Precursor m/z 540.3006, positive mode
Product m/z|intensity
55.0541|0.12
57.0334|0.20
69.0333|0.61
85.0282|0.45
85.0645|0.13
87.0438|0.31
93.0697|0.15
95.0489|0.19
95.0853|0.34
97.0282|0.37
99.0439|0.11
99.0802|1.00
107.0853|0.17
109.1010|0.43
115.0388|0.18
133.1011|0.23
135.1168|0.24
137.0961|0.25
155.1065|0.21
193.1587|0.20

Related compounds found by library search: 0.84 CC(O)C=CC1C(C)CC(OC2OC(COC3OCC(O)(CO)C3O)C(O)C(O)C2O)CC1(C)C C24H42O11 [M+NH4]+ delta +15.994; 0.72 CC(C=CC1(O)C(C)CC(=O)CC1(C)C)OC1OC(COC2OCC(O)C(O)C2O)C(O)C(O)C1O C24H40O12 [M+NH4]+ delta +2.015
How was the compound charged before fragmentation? [M+NH4]+
Neutral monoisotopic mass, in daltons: 522.2676
Give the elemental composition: C24H42O12
Q: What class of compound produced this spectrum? Organooxygen compounds / Carbohydrates and carbohydrate conjugates
Propose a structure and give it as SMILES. CC1CCC2(O1)C(C)(C)CC(OC1OC(COC3OCC(O)(CO)C3O)C(O)C(O)C1O)CC2(C)O
MS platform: Orbitrap ID-X
Which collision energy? 60% (normalized)
